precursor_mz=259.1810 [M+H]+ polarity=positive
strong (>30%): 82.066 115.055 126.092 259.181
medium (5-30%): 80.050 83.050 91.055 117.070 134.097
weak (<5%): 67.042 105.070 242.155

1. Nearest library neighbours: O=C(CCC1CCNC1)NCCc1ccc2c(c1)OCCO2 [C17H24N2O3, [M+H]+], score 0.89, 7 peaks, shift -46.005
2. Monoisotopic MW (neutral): 258.1732
3. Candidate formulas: C16H22N2O (+2.0 ppm), C13H23FN2O2 (-2.5 ppm), C6H20F2N8O (+3.5 ppm), C14H27O2P (-4.4 ppm), C15H27ClO (-5.1 ppm); 7 CHNOPSFCl formulas within 10 ppm
4. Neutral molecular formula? C16H22N2O
5. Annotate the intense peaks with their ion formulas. 126.092 C7H12NO+; 115.055 C9H7+; 82.066 C5H8N+
6. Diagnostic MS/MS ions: 91.055 = benzyl/tropylium
7. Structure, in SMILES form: O=C(CC1CCNCC1)NCC1Cc2ccccc21
8. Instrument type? Bruker timsTOF Pro 2
9. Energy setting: stepped 20/40/60 eV
10. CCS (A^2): 163.5
